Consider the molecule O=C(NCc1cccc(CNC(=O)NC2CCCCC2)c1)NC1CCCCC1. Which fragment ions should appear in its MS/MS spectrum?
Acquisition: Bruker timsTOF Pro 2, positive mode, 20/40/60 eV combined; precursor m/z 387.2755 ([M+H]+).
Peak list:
strong (>30%): 262.192 [C15H24N3O+] 245.166 [C15H21N2O+] 98.097 [C6H12N+] 120.081 [C8H10N+]
medium (5-30%): 163.088 [C9H11N2O+] 100.111 [C6H14N+] 105.070 [C8H9+] 165.103 [C9H13N2O+] 289.076 83.085 [C6H11+]
weak (<5%): 81.070 [C6H9+] 387.273 [C22H35N4O2+]
Collision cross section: 197.6
